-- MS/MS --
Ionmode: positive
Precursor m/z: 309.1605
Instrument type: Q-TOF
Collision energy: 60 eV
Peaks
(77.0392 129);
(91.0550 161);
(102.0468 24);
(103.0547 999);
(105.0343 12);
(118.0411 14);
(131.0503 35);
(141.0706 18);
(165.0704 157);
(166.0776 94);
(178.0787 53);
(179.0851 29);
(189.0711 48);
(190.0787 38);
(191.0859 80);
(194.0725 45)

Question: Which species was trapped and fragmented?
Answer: [M+H]+
Question: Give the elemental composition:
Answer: C19H20N2O2
Question: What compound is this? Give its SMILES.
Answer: O=C1CN(C(=O)c2ccccc2CCc2ccccc2)CCN1
Question: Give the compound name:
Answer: 4-[2-(2-phenylethyl)benzoyl]piperazin-2-one
